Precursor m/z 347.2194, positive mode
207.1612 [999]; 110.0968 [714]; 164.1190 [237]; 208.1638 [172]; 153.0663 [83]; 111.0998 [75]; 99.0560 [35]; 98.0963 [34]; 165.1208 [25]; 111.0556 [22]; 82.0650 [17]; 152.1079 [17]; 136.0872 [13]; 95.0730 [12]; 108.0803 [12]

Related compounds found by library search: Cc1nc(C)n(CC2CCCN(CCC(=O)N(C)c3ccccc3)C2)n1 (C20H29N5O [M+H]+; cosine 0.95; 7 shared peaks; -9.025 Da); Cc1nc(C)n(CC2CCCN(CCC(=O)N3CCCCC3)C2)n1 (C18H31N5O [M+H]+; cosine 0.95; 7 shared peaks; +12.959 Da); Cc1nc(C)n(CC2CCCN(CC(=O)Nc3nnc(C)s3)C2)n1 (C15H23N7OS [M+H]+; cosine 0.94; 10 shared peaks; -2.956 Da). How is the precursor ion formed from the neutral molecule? [M+H]+. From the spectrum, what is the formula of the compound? C17H26N6O2. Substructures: amide; tertiary amine; piperidine. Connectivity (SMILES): Cc1nc(C)n(CC2CCCN(CCC(=O)Nc3cc(C)on3)C2)n1. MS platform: Bruker timsTOF Pro 2. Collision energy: 40 eV. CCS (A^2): 180.8.
